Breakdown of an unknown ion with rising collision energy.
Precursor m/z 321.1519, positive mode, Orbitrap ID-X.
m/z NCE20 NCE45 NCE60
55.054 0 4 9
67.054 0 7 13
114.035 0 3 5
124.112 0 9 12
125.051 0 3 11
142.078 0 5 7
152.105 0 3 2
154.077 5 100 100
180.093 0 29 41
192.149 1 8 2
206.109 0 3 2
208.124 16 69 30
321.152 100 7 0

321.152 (C16H19F2N4O+) is most intense at low collision energy but is overtaken by 154.077 (C7H9FN3+) at high collision energy.
1. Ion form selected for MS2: [M+H]+
2. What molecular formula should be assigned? C16H18F2N4O
3. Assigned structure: c1(CC)ncnc(N2CCC(COc3ccc(F)cn3)C2)c1F
